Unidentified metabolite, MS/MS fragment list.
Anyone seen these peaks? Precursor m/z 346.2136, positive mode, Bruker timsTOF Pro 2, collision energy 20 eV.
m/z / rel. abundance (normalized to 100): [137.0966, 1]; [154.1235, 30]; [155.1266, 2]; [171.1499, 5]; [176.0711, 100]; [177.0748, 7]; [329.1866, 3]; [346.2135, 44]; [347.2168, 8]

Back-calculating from [M+H]+, 346.2136 - 1.0073 yields a neutral mass of 345.2063 Da.
Exam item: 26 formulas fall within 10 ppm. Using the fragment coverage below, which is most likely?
C16H28FN3O4 -0.2 ppm, 30%
C12H27N9OS +1.1 ppm, 89%
C19H27N3O3 +3.1 ppm, 89%
C9H25F2N9O3 +4.3 ppm, 69%
C14H28ClN7O +5.6 ppm, 89%
Tie-break: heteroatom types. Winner C19H27N3O3 (+3.1 ppm, RDBE 8); runner-up C12H27N9OS needs more element kinds.
Consistent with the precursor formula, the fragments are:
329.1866 C19H25N2O3+, loss of ammonia (H3N)
176.0711 C10H10NO2+, loss of C9H18N2O
171.1499 C9H19N2O+, loss of C10H9NO2
154.1235 C9H16NO+, loss of C10H12N2O2
Note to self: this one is CC(NC(=O)CC1(CN)CCCCC1)c1ccc2c(c1)NC(=O)CO2, C19H27N3O3.
